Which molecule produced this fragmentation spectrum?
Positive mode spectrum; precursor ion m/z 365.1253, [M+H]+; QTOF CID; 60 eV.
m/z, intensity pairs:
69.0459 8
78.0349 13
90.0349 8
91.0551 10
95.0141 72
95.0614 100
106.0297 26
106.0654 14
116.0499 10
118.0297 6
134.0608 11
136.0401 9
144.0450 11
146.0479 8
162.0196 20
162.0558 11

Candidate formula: C19H16N4O4. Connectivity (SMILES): c1(-c2cc(C(=O)Nc3cccc(OCCn4cccn4)c3)no2)ccco1.
